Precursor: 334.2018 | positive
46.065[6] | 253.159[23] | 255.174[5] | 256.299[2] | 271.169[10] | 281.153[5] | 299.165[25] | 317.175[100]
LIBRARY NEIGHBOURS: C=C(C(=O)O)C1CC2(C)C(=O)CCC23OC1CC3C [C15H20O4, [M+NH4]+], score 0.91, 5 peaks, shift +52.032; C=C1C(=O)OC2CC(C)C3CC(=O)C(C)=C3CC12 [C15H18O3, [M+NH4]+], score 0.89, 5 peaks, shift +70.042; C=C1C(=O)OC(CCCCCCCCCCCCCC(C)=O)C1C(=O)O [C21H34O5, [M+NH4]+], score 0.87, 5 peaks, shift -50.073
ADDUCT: [M+NH4]+
CANDIDATE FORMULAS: C12H24N6O2S (-0.5 ppm), C14H27F3O2S (-1.3 ppm), C19H24O4 (+1.6 ppm), C20H20N4 (-2.6 ppm), C14H25ClN4O2 (+4.3 ppm); 15 CHNOPSFCl formulas within 5 ppm
FORMULA: C19H24O4
PRECURSOR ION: C19H28NO4+
RDBE: 8
CLASS: Dicarboxylic acids and derivatives
SMILES: C=CC1(C)C=C2C(=O)OC(=O)C3=C(CCCC3(C)C)C2(O)CC1
INSTRUMENT: Orbitrap ID-X
COLLISION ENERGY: stepped or merged NCE 15/20
